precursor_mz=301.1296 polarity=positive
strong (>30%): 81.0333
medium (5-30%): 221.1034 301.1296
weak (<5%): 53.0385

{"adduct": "[M+H]+", "neutral_mass": "300.1222", "candidate_formulas": "C15H16N4O3 (+0.3 ppm), C12H20ClF3N2O (+2.3 ppm), C9H17N8O2P (+3.7 ppm); 18 CHNOPSFCl formulas within 5 ppm", "formula": "C15H16N4O3", "smiles": "c1nc2c(c(NCc3ccco3)c1C)c(=O)n(C)c(=O)n2C", "instrument": "Orbitrap ID-X", "collision_energy": "NCE 30"}
